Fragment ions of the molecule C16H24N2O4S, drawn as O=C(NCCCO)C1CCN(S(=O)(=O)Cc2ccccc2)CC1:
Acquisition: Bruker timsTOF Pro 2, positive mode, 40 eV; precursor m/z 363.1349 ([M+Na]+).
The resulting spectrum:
# big peaks (> 30 %)
152.069 [C6H11NNaO2+]; 363.136 [C16H24N2NaO4S+]
# mid-size peaks (5–30 %)
91.055 [C7H7+]; 91.058; 109.051; 124.036 [C4H7NNaO2+]; 136.075 [C8H10NO+]; 153.077 [C6H12NNaO2+]; 165.075; 166.085 [C7H13NNaO2+]; 177.100 [C8H14N2NaO+]; 178.106; 207.107; 242.005; 242.017
